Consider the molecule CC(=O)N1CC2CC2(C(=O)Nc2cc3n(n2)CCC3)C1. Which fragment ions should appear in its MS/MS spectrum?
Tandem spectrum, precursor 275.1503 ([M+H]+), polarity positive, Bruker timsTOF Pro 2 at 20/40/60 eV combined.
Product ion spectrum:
S, >30%: [110.0604, 275.1509]
M, 5-30%: [82.0653, 124.0871, 152.0715, 215.1298, 216.1163, 257.1405]
Collision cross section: 163.1
